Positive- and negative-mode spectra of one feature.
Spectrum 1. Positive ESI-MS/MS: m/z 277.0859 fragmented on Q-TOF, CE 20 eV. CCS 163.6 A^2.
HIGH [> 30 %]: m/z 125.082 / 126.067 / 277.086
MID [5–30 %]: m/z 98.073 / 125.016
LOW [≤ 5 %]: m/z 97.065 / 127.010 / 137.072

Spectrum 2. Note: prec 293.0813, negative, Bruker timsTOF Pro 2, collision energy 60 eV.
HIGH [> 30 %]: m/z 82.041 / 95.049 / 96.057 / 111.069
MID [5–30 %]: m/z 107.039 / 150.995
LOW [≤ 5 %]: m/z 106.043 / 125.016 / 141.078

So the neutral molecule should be 294.0892 from 277.0859 as [M+H-H2O]+, 294.0886 from 293.0813 as [M-H]-.
Question: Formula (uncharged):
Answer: C13H15ClN4O2
Question: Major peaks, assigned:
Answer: from the [M-H]- precursor, 150.995 C8H4ClO-, 125.016 C7H6Cl-, 111.069 C4H7N4-, 96.057 C4H6N3-, 82.041 C3H4N3-
Question: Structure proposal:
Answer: Cc1nc(C(CO)NC(=O)Cc2ccc(Cl)cc2)n[nH]1
